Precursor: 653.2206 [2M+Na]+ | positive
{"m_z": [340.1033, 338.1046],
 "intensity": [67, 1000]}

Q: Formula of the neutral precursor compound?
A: C15H17N5OS
Q: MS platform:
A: Bruker timsTOF Pro 2
Q: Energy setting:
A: stepped 20/40/60 eV
Q: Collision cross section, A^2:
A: 252.3
